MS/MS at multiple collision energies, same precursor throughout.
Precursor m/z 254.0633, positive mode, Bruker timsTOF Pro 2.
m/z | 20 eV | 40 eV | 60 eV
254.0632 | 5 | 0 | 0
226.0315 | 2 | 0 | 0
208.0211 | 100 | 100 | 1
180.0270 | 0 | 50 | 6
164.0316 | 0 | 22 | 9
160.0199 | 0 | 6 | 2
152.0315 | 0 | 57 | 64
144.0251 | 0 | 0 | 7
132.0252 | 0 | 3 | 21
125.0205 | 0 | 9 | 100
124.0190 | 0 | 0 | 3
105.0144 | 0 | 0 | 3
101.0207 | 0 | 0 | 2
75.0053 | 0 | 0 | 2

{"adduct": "[M+H]+", "fragments": "208.0211 C10H4F2NO2+, 180.0270 C9H4F2NO+, 164.0316 C9H4F2N+, 152.0315 C8H4F2N+", "formula": "C12H9F2NO3", "smiles": "CCOC(=O)c1cnc2c(F)cc(F)cc2c1O", "name": "ethyl 6,8-difluoro-4-hydroxyquinoline-3-carboxylate"}
